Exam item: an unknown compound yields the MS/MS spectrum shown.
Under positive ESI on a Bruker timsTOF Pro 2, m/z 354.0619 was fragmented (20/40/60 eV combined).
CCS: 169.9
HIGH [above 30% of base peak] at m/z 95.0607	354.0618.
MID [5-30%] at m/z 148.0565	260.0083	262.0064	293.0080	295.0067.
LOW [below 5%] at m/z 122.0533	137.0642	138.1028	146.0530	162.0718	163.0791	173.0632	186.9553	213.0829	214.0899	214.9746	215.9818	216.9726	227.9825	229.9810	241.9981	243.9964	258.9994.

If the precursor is [M+H]+, then M = 354.0619 - 1.0073 = 353.0546 Da.
Elemental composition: C15H17BrFN3O, +2.0 ppm, RDBE 8.
MS2 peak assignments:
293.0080 C13H11BrFN2+, loss of C2H7NO
260.0083 C10H12BrFNO+, loss of C5H6N2
214.0899 C13H11FN2+, loss of C2H7BrNO
148.0565 C9H7FN+, loss of C6H11BrN2O
138.1028 C7H12N3+, loss of C8H6BrFO
95.0607 C5H7N2+, loss of C10H11BrFNO
Annotated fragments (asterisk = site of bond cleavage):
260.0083 *N1CCOC(c2ccc(F)c(Br)c2)C1
95.0607 *Cc1cc(C)[nH]n1
Assigned: 2-(3-bromo-4-fluorophenyl)-4-[(5-methyl-1H-pyrazol-3-yl)methyl]morpholine / C15H17BrFN3O / Cc1cc(CN2CCOC(c3ccc(F)c(Br)c3)C2)n[nH]1
